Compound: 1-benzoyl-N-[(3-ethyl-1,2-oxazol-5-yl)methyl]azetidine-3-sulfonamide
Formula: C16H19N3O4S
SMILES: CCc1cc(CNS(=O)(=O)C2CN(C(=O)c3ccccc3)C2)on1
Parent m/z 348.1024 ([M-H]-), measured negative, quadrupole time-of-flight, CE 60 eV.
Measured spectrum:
strong (>30%): 160.076 [C10H10NO-] 94.030 [C5H4NO-] 64.971 [HO2S-] 79.982 [H2NO2S-] 120.044 [C7H6NO-] 77.039 [C6H5-] 63.963 [O2S-]
medium (5-30%): 82.029 [C4H4NO-] 133.064 [C9H9O-] 77.965 [NO2S-] 75.986 [CH2NOS-] 175.087
